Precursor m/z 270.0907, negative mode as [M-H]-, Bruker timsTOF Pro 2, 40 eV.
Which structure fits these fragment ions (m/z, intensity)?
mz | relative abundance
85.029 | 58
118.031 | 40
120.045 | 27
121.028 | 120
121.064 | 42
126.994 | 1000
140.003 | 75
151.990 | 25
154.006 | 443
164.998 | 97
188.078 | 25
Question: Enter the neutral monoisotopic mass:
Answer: 271.0975
Question: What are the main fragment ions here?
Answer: 164.998 C8H4ClNO-; 154.006 C7H5ClNO-; 140.003 C7H5ClO-; 126.994 C6H4ClO-; 85.029 C4H5O2-
Question: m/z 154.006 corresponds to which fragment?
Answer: C7H5ClNO-
Question: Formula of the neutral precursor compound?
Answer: C13H18ClNO3
Question: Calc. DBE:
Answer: 5
Question: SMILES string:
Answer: CCOc1ccc(CNC(=O)C(C)(C)O)cc1Cl
Question: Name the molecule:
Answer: N-[(3-chloro-4-ethoxyphenyl)methyl]-2-hydroxy-2-methylpropanamide
